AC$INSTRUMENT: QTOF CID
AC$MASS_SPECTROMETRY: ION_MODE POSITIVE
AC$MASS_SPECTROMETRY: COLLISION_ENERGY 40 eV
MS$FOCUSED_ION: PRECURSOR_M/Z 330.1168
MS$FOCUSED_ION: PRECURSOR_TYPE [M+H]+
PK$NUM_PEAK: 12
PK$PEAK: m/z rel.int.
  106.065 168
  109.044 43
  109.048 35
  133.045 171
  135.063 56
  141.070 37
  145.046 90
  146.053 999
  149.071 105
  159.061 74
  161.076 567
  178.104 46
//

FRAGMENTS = 161.076 C11H10F+; 159.061 C11H8F+; 146.053 C10H7F+; 145.046 C10H6F+; 141.070 C11H9+; 133.045 C9H6F+; 109.044 C7H6F+
DIAGNOSTIC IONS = 109.044 = fluorobenzyl
FORMULA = C15H20FNO4S
RDBE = 6
SMILES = CCS(=O)(=O)CC(=O)NCC1CCOC1c1ccc(F)cc1
